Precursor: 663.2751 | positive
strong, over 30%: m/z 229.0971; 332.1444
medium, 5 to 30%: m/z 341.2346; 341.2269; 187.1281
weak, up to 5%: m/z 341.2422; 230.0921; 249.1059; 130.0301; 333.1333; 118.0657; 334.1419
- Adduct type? [2M+H]+
- Monoisotopic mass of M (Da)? 331.1354
- Best-fit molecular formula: C17H21N3O2S
- Structure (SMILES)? n1oc(C)cc1CNc1cccc(C(=O)N2CCSCC2)c1C
- Instrument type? Bruker timsTOF Pro 2
- Energy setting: 40 eV
